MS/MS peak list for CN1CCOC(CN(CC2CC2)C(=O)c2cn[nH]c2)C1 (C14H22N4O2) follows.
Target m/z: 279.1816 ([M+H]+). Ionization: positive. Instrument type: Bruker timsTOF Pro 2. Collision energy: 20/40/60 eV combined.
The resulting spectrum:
{{95.0247, 56%} (C4H3N2O+);{100.0764, 8%} (C5H10NO+);{112.0764, 6%} (C6H10NO+);{114.0920, 39%} (C6H12NO+);{131.1187, 18%} (C6H15N2O+);{185.1654, 22%} (C10H21N2O+);{225.1348, 36%} (C10H17N4O2+);{279.1819, 100%} (C14H23N4O2+)}
